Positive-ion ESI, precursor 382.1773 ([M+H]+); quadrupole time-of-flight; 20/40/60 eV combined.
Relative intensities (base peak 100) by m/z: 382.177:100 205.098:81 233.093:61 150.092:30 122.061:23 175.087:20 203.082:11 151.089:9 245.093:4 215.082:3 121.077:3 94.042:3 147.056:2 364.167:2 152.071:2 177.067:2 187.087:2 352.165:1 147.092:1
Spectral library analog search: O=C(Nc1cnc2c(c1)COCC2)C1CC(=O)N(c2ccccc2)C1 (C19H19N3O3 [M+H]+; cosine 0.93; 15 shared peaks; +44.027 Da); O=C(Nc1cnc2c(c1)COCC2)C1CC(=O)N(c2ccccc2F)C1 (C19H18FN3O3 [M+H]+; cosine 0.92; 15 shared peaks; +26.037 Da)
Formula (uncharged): C21H23N3O4
Groups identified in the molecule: amide; lactam; benzene ring; pyridine
Report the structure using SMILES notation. CCOc1ccc(N2CC(C(=O)Nc3cnc4c(c3)COCC4)CC2=O)cc1
